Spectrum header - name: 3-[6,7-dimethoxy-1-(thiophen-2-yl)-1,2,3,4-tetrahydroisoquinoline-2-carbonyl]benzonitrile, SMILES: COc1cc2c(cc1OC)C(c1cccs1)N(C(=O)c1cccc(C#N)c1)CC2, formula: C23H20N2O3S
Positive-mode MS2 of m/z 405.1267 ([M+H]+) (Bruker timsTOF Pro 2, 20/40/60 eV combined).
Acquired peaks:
97.0109:4 102.0340:45 130.0292:100 225.0911:14 226.0984:8 228.0603:3 259.0791:16 321.1237:79
CCS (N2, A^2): 199.0
